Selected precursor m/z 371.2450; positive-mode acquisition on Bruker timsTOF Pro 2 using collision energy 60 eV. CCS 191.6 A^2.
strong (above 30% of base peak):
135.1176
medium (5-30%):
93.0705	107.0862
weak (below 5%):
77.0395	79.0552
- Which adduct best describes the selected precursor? [M+H]+
- Neutral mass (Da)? 370.2369
- Based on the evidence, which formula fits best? C21H30N4O2
- What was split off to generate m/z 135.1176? C11H16N4O2
- Output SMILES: O=C(NCCc1ncc[nH]1)C1CCCN1C(=O)C12CC3CC(CC(C3)C1)C2
